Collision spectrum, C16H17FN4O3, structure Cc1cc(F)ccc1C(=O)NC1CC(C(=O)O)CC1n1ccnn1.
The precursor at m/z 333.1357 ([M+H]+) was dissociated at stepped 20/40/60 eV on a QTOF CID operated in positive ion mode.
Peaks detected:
83.0295(0.056)
109.0455(0.402)
137.0407(1.000)
179.0937(0.021)
305.1306(0.029)
333.1381(0.066)
